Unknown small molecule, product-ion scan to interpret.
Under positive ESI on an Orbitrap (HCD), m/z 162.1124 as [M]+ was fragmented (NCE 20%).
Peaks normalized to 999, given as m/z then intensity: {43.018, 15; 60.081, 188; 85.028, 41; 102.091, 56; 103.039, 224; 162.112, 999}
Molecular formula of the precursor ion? C7H16NO3+. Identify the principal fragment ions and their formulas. 103.039 C4H7O3+; 102.091 C5H12NO+; 85.028 C4H5O2+; 60.081 C3H10N+. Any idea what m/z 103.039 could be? C4H7O3+. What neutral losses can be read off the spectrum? C3H9N (trimethylamine) to 103.039, C2H4O2 (acetic acid) to 102.091. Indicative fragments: 85.028 = acylcarnitine marker; 60.081 = protonated trimethylamine. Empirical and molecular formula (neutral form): C7H16NO3+. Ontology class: Organic nitrogen compounds > Organonitrogen compounds > Quaternary ammonium salts. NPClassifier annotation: Fatty acids; Fatty esters; Fatty acyl carnitines. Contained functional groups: carboxylic acid; alcohol; quaternary ammonium. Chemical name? L-carnitine. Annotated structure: C[N+](C)(C)CC(O)CC(=O)O.
